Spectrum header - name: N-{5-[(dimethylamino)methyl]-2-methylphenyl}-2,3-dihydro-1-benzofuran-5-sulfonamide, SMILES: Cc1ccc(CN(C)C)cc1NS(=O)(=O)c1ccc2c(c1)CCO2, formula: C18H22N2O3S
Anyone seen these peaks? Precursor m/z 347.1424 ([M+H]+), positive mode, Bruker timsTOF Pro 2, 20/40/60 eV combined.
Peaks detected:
strong (>30%): 119.055 120.080 [C8H10N+] 121.089 [C8H11N+] 302.085 [C16H16NO3S+] 347.143 [C18H23N2O3S+]
medium (5-30%): 91.055 [C7H7+] 93.069 [C7H9+] 106.066 [C7H8N+] 135.045 183.012 [C8H7O3S+] 223.100 238.123
CCS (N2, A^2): 185.3
